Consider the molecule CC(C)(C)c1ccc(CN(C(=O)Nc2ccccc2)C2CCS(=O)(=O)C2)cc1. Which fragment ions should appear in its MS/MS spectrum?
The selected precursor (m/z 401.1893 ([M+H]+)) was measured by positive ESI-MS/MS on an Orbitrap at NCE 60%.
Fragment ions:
mz: 55.0540,91.0539,105.0696,107.0852,117.0696,119.0852,132.0931,147.1165
Int.: 3,5,26,4,7,32,33,100
